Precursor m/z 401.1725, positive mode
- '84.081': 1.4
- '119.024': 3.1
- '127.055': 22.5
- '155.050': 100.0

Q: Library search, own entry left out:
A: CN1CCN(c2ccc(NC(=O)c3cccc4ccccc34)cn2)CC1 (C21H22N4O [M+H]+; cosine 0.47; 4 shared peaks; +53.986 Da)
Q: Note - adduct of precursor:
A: [M+H]+
Q: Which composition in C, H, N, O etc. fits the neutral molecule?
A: C22H20N6O2
Q: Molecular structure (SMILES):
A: c1c(C(=O)N2CCCC(NC(=O)c3ccc4ccccc4c3)C2)cnc2[nH]nnc12
Q: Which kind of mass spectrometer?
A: Bruker timsTOF Pro 2
Q: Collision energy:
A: 40 eV
Q: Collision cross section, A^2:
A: 202.2
